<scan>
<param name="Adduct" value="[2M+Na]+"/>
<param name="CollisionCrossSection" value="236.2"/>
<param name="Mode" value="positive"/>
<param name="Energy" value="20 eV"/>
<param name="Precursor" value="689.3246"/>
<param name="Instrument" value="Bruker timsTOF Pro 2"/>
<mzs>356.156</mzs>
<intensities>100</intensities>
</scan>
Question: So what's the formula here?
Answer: C17H23N3O4
